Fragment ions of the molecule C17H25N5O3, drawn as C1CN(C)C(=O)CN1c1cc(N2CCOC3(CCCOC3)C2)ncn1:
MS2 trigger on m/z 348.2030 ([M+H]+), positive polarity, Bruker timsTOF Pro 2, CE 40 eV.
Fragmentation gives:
mass/charge: 234.135 277.166 97.065 348.203 264.146 263.151 193.109 163.098 236.151 320.209 252.146 291.166
Int.: 1.000 0.669 0.604 0.594 0.533 0.299 0.163 0.136 0.101 0.097 0.086 0.079
ion: [C11H16N5O+] [C14H21N4O2+] [C6H9O+] [C17H26N5O3+] [C12H18N5O2+] [C13H19N4O2+] [C9H13N4O+] [C8H11N4+] [C11H18N5O+] [C16H26N5O2+] [C11H18N5O2+] -
CCS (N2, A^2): 186.5
